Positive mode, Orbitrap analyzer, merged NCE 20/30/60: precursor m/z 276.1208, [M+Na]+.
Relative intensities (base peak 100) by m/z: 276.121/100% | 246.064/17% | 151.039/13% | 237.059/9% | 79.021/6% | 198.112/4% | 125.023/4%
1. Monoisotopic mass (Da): 253.1314
2. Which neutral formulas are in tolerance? C13H19NO4 (+0.7 ppm), C11H21F2NOS (+1.5 ppm), C10H20FNO5 (-3.8 ppm), C8H20ClN5O2 (+4.1 ppm), C7H20N5O3P (+4.8 ppm); 6 CHNOPSFCl formulas within 5 ppm
3. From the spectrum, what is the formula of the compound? C13H19NO4
4. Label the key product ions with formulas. 198.112 C10H16NO3+, 151.039 C8H7O3+, 125.023 C6H5O3+
5. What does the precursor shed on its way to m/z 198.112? C3H3NaO
6. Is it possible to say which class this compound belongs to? Pyranones and derivatives
7. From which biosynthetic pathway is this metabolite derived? Polyketides; Cyclic polyketides; 2-pyrone derivatives
8. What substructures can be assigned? amide, methoxy
9. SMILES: CCC(C)C(NC(C)=O)c1cc(OC)cc(=O)o1
10. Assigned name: Campyrone A
